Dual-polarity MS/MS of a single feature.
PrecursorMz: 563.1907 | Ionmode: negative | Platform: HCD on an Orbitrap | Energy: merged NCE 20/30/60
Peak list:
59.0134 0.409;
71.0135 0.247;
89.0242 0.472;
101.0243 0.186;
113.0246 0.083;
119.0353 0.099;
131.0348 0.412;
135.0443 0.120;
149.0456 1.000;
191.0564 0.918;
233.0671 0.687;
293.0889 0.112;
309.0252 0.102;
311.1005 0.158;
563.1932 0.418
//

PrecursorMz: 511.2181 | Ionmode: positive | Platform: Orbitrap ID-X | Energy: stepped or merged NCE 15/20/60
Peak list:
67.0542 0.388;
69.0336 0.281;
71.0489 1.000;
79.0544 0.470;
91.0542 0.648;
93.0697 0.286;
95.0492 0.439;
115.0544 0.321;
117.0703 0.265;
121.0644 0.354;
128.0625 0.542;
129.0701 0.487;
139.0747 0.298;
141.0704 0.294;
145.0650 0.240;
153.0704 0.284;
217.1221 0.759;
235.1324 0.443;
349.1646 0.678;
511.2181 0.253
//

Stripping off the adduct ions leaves 528.2213 from 563.1907 as [M+Cl]-; 528.2214 from 511.2181 as [M+H-H2O]+.
{"formula": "C25H36O12", "fragments": "from the [M+H-H2O]+ precursor, 349.1646 C19H25O6+, 217.1221 C14H17O2+, 128.0625 C10H8+, 91.0542 C7H7+, 71.0489 C4H7O+", "smiles": "OCC=CC#CC#CC=CCCC(CCO)OC1OC(CO)C(O)C(O)C1OC1OCC(O)C(O)C1O", "name": "Coreoside b"}
